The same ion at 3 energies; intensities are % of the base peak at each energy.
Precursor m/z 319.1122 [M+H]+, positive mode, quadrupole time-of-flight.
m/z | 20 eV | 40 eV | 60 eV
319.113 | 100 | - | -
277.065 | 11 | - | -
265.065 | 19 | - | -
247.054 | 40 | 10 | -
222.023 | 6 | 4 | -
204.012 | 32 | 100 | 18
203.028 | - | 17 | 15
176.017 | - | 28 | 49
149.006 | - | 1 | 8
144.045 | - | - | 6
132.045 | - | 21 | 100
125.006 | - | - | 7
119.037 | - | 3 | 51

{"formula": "C16H18N2O3S", "smiles": "c1cc(O)ccc1-c1nc(C(=O)N2CCOCCC2C)cs1"}
